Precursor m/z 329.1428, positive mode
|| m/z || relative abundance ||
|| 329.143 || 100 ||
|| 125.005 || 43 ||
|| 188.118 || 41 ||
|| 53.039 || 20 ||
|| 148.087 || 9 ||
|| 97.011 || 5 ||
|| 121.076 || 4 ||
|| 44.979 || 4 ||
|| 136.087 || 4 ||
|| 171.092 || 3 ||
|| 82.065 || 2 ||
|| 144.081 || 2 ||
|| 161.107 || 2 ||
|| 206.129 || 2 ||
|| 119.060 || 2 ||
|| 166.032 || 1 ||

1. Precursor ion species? [M+H]+
2. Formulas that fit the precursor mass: C17H20N4OS (-0.8 ppm), C16H24O5S (+3.3 ppm), C14H21FN4O2S (-4.3 ppm); 22 CHNOPSFCl formulas within 5 ppm
3. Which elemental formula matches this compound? C17H20N4OS
4. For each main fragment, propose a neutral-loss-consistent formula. 188.118 C11H14N3+, 148.087 C8H10N3+, 136.087 C7H10N3+, 125.005 C6H5OS+, 121.076 C7H9N2+, 97.011 C5H5S+, 53.039 C4H5+
5. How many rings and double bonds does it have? 10
6. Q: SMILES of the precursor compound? Cc1ccc(C(=O)NC2CCN(c3ncnc4c3CCC4)C2)s1
7. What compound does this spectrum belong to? N-(1-{5H,6H,7H-CYCLOPENTA[D]PYRIMIDIN-4-YL}PYRROLIDIN-3-YL)-5-METHYLTHIOPHENE-2-CARBOXAMIDE
8. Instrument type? Orbitrap ID-X, MSn scans merged into one pseudo-MS2
9. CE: NCE 20/40/45/60 merged
